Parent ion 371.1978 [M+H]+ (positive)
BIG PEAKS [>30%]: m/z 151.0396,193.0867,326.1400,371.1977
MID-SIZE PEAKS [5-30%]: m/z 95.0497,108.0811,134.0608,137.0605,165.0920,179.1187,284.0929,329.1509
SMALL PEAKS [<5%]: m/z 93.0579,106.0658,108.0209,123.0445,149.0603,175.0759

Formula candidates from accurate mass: C21H26N2O4 (+3.4 ppm), C21H26F4O (-3.9 ppm), C19H28F2N2OS (+4.0 ppm), C18H36ClFS2 (-7.0 ppm), C12H25F3N8S (+8.2 ppm); 60 CHNOPSFCl formulas within 10 ppm
Give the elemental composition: C21H26N2O4
Annotate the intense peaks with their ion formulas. 326.1400 C19H20NO4+; 193.0867 C11H13O3+; 151.0396 C8H7O3+; 134.0608 C8H8NO+; 108.0811 C7H10N+
Report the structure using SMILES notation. CCCOc1cc(OC)ccc1C(=O)Nc1cc(C(=O)NCC)ccc1C
Instrument: Bruker timsTOF Pro 2
Energy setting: 20/40/60 eV combined
CCS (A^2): 196.3
